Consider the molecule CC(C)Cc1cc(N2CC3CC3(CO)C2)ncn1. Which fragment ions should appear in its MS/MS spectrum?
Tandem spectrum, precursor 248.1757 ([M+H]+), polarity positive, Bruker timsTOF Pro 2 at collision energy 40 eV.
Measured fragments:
109.0643: 0.47
110.0716: 0.25
134.0716: 0.53 [C7H8N3+]
152.1186: 0.67 [C8H14N3+]
164.1186: 0.75 [C9H14N3+]
176.1187: 0.23 [C10H14N3+]
218.1655: 1.00 [C13H20N3+]
248.1760: 0.22 [C14H22N3O+]
